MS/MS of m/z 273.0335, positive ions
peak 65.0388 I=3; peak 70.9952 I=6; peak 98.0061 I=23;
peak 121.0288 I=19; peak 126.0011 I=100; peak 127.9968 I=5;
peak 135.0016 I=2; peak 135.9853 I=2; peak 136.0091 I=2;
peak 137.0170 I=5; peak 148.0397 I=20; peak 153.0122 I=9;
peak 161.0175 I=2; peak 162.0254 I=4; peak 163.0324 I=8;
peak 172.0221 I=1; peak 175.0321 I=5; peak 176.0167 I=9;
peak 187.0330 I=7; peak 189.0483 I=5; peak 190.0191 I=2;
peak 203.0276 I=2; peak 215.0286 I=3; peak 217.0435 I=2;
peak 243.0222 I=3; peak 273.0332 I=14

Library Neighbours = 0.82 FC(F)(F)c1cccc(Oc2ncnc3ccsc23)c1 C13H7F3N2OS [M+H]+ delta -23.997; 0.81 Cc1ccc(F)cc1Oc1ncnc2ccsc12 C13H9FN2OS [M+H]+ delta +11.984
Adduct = [M+H]+
Neutral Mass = 272.0256
Candidate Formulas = C8H11F3N2OS2 (-1.0 ppm), C13H8N2O3S (+2.4 ppm), C7H9N6O2PS (+6.2 ppm); 46 CHNOPSFCl formulas within 10 ppm
Formula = C13H8N2O3S
Fragments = 153.0122 C6H5N2OS+, 137.0170 C6H5N2S+, 121.0288 C7H5O2+
Name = 4-(1,3-dioxaindan-5-yloxy)thieno[3,2-d]pyrimidine
Smiles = c1nc(Oc2ccc3c(c2)OCO3)c2sccc2n1
Instrument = Bruker timsTOF Pro 2
Collision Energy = 40 eV
Ccs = 159.6
